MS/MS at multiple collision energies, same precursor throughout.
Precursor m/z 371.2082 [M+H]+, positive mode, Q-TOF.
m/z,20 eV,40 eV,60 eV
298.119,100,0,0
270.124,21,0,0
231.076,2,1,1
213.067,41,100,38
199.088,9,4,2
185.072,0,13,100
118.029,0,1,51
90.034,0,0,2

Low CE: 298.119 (C16H16N3O3+) most intense. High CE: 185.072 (C11H9N2O+) most intense.
Q: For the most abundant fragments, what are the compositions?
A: 298.119 C16H16N3O3+; 270.124 C15H16N3O2+; 213.067 C12H9N2O2+; 185.072 C11H9N2O+
Q: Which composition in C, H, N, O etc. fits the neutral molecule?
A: C20H26N4O3
Q: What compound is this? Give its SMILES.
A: CCN(CC(=O)NC(C)(C)C)C(=O)c1ccc2c(=O)n3c(nc2c1)CCC3
Q: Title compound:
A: N-tert-butyl-2-(N-ethyl-1-{9-oxo-1H,2H,3H,9H-pyrrolo[2,1-b]quinazolin-6-yl}formamido)acetamide
